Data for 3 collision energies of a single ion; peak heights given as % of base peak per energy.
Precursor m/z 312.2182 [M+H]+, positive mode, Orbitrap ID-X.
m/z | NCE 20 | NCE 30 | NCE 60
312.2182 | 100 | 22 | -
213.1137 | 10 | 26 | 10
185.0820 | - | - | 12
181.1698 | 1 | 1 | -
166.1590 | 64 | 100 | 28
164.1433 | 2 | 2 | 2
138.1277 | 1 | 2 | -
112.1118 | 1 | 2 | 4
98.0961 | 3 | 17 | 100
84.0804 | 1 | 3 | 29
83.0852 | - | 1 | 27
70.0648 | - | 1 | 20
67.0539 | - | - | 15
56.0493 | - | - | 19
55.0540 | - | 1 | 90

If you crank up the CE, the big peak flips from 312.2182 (C18H26N5+) to 98.0961 (C6H12N+).
Question: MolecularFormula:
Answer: C18H25N5
Question: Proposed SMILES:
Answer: c1cc2c(NC3CCN(CC4CCCC4)CC3)ncnc2cn1
